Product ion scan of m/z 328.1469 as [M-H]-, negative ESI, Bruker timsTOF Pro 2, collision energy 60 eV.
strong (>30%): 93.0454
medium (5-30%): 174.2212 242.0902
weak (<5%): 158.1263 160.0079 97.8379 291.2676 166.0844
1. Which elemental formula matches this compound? C18H20FN3O2
2. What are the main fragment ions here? 93.0454 C5H5N2-
3. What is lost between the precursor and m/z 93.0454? C13H14FNO2
4. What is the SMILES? CC(C)(C(=O)NCCC(=O)Nc1ccncc1)c1ccc(F)cc1
